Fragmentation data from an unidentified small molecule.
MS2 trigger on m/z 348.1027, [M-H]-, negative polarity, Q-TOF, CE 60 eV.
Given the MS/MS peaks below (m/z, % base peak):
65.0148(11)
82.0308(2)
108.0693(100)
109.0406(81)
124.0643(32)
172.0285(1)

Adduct [M-H]- -> M = 348.1027 + 1.0073 = 349.1100 Da
Of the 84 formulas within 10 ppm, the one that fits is C16H19N3O4S (+1.0 ppm, RDBE 9).
Diagnostic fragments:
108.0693 C6H8N2-, loss of C10H10NO4S
65.0148 C3HN2-, loss of C13H17NO4S
Fragment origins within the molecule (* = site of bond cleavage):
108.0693 *c1c[nH]c(C(C)C)n1
65.0148 *c1c[nH]c(*)n1
Taken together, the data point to CC(C)c1nc(S(=O)(=O)N2CCCc3cc(C(=O)O)ccc32)c[nH]1 (C16H19N3O4S).
